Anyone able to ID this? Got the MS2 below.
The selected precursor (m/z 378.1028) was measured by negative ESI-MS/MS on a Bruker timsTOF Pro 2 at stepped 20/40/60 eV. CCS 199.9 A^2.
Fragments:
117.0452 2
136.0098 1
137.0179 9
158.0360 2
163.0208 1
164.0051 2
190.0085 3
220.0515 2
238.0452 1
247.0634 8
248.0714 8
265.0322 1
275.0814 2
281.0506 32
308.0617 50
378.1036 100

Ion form [M-H]-; neutral M computed as 378.1028 + 1.0073 = 379.1101.
Searched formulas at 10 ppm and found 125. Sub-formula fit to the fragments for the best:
C19H17N5O2S -0.6 ppm, 100%
C10H19FN9O2PS -0.9 ppm, 99%
C14H18ClN9S +1.7 ppm, 100%
C16H15F2N5O4 +2.3 ppm, 99%
C21H18ClN3O2 +3.5 ppm, 99%
Fragment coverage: C19H17N5O2S equals C14H18ClN9S. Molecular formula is C19H17N5O2S (-0.6 ppm, RDBE 14).
Main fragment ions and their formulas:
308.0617 C15H10N5OS-, loss of C4H6O
190.0085 C8H4N3OS-, loss of C11H12N2O
Substructure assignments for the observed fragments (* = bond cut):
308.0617 *Nc1nc2ccc(NC(=O)c3ccnc4[nH]ccc34)cc2s1
In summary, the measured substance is CCCC(=O)Nc1nc2ccc(NC(=O)c3ccnc4[nH]ccc34)cc2s1, of composition C19H17N5O2S.
Heads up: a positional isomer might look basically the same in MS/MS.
